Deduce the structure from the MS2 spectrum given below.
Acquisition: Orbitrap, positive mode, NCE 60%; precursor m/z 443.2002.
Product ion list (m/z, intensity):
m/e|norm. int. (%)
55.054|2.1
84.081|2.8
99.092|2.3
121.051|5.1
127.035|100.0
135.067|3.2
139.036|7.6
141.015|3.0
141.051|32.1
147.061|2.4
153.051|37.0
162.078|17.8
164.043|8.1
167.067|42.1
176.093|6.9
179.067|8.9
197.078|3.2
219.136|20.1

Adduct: [M+H]+
Formula: C22H24F2N6O2
Smiles: CC1CN(C(=O)C2(c3ccc(F)cc3F)CCOCC2)CCN1c1nccn2cnnc12
